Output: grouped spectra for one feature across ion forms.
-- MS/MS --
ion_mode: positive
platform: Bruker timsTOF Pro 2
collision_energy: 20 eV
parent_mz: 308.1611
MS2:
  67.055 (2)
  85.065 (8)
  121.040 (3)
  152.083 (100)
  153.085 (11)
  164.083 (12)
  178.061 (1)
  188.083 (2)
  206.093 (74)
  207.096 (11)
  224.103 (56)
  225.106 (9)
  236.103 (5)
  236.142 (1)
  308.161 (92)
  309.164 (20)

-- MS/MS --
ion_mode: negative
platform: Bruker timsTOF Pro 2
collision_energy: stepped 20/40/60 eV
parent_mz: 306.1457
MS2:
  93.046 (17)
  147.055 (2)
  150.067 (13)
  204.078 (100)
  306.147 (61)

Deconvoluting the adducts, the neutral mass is 307.1538 from 308.1611 as [M+H]+; 307.1530 from 306.1457 as [M-H]-.
1. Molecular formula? C15H21N3O4
2. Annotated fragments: from the [M-H]- precursor, 204.078 C10H10N3O2-; 150.067 C7H8N3O-; 93.046 C5H5N2-
3. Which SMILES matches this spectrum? CNC(=O)c1ccc(NC(=O)CCOC2CCOCC2)nc1
